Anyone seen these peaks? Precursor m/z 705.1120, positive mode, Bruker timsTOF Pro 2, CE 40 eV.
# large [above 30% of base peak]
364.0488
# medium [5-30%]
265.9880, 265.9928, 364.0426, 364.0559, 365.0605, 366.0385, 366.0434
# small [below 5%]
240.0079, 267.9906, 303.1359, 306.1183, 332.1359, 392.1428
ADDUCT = [2M+Na]+
FORMULA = C12H15N5O3S2
